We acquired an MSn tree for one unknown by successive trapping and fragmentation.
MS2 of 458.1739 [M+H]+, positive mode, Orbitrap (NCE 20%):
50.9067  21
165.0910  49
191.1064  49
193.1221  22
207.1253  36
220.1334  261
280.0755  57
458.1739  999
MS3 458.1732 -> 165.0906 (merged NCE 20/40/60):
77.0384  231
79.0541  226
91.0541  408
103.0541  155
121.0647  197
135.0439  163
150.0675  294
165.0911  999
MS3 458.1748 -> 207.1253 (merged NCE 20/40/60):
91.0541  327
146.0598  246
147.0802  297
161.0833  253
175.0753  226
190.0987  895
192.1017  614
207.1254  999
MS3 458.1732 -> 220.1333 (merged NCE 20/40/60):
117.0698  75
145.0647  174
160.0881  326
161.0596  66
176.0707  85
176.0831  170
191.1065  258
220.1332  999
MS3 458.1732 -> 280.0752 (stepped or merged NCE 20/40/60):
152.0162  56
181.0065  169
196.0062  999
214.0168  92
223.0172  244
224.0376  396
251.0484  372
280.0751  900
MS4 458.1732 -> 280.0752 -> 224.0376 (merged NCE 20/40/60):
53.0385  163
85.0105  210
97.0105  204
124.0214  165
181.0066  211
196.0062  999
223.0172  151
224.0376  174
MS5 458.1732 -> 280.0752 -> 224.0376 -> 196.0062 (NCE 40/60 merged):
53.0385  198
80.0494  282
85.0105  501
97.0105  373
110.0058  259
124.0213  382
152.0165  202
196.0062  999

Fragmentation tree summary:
C23H28N3O5S+ -(C13H15N3O3S)-> C10H13O2+
C23H28N3O5S+ -(C11H11N2O3S)-> C12H17NO2+
C23H28N3O5S+ -(C10H10N2O3S)-> C13H18NO2+
C23H28N3O5S+ -(C11H14O2)-> C12H14N3O3S+ -(C2H4N2)-> C10H10NO3S+ -(C2H4)-> C8H6NO3S+
- Give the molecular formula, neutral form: C23H27N3O5S
- Output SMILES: O(C)c1cc2c(cc1OC)CCN(Cc1nc3sc(C(=O)OCC)c(C)c3c(=O)[nH]1)C2C
